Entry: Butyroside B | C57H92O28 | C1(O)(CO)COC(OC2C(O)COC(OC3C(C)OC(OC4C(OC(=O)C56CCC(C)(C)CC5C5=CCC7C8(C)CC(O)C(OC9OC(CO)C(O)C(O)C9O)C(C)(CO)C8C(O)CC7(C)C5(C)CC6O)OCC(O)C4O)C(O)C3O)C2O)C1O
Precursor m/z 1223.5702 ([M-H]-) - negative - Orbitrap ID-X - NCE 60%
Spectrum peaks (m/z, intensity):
71.014 <100> = C3H3O2-, 85.029 <74> = C4H5O2-, 113.024 <76> = C5H5O3-
